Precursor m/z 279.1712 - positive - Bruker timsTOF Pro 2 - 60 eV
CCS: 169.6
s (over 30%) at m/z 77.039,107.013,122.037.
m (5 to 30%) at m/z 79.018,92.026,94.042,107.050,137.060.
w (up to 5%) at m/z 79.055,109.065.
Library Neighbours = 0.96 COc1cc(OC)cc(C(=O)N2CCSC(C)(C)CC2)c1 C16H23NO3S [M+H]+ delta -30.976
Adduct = [M+H]+
Candidate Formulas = C12H23FN2O4 (-0.9 ppm), C15H22N2O3 (+3.2 ppm), C15H22F4 (-6.6 ppm), C9H23N6O2P (+6.9 ppm), C12H26N2O3S (-9.0 ppm); 14 CHNOPSFCl formulas within 10 ppm
Formula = C15H22N2O3
Groups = amide; methoxy; secondary amine; benzene ring; pyrrolidine
Smiles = CNCC1CCN(C(=O)c2cc(OC)cc(OC)c2)C1
